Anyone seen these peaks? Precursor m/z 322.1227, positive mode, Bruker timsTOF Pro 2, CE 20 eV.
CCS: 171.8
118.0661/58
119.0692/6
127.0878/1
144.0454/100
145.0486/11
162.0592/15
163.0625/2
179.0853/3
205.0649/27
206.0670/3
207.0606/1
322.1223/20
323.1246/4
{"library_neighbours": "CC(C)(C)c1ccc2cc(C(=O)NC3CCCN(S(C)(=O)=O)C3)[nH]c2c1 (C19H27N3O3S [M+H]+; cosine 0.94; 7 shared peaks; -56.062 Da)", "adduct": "[M+H]+", "formula": "C15H19N3O3S", "groups": "amide; sulfonamide; benzene ring; indole; piperidine", "smiles": "CS(=O)(=O)N1CCCC(NC(=O)c2cc3ccccc3[nH]2)C1", "name": "N-(1-methanesulfonylpiperidin-3-yl)-1H-indole-2-carboxamide"}
